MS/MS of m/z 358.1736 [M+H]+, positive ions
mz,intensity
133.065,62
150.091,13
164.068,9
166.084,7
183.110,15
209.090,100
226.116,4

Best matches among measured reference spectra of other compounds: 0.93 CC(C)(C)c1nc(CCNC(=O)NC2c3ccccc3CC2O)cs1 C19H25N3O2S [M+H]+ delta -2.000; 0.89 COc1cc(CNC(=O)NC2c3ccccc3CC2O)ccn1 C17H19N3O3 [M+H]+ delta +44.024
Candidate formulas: C17H22F3N3O2 (-0.2 ppm), C12H28N3O7P (-0.5 ppm), C12H20FN9O3 (-2.8 ppm), C20H21F2N3O (+3.0 ppm), C12H25F2N5O3S (+4.8 ppm); 28 CHNOPSFCl formulas within 5 ppm
Neutral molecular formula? C17H22F3N3O2
Q: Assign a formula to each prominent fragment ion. 226.116 C8H15F3N3O+; 209.090 C8H12F3N2O+; 183.110 C7H14F3N2+; 166.084 C7H11F3N+; 164.068 C7H9F3N+; 150.091 C9H12NO+; 133.065 C9H9O+
In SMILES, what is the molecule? O=C(NCC1CCN(CC(F)(F)F)C1)NC1c2ccccc2CC1O
Instrument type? Orbitrap ID-X
Collision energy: NCE 30%
